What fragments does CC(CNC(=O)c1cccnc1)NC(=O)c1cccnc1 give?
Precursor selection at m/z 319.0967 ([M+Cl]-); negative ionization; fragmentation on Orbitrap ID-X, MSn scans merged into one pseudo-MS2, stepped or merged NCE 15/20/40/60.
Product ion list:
+++ above 30% of base peak:
121.041 [C6H5N2O-], 283.119 [C15H15N4O2-]
++ 5-30%:
41.998 [CNO-], 44.998, 118.966, 319.096
